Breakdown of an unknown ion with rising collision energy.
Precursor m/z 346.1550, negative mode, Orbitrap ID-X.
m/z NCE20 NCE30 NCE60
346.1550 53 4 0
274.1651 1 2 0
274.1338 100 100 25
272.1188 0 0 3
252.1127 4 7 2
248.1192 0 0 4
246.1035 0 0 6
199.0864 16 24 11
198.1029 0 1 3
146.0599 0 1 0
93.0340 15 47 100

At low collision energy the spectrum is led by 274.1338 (C18H16N3-); at high energy, 93.0340 (C6H5O-) takes over.
Precursor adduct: [M-H]-
What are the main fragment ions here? 274.1338 C18H16N3-, 93.0340 C6H5O-
Elemental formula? C21H21N3O2
Structure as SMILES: CC(Oc1ccccc1)C(=O)Nc1cccc(-c2cnc3n2CCC3)c1
